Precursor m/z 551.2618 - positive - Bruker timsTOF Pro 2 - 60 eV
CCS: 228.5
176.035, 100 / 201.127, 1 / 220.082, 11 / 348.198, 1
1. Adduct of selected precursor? [2M+H]+
2. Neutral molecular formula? C14H17N3O3
3. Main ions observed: 176.035 C9H6NO3+
4. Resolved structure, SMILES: CC1CN(C(=O)c2cccc3c2OCC(=O)N3)CCN1
5. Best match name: 8-(3-methylpiperazine-1-carbonyl)-3,4-dihydro-2H-1,4-benzoxazin-3-one
